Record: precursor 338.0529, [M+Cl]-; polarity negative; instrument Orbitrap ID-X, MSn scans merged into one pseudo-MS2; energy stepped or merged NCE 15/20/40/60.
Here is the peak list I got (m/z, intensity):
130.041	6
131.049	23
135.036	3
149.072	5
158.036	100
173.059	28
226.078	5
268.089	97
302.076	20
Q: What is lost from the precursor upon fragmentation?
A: ClH (hydrogen chloride) to 302.076
Q: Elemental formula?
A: C15H14FN3OS
Q: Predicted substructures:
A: amide; aniline nitrogen; benzene ring; aryl fluoride
Q: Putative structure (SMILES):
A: CC(=O)Nc1ccc(NC(=S)Nc2ccc(F)cc2)cc1
